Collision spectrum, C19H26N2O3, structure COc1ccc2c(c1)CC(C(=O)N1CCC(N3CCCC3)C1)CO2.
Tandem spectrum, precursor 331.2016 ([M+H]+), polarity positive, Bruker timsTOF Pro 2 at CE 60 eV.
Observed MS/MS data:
strong (>30%): 70.0661 77.0395 79.0552 103.0549 105.0706 113.1082 135.0811 163.0761
medium (5-30%): 84.0816 91.0551 96.0816 107.0499 112.1004 120.0577 121.0647 124.1128 131.0498 132.0571 145.0656 148.0524
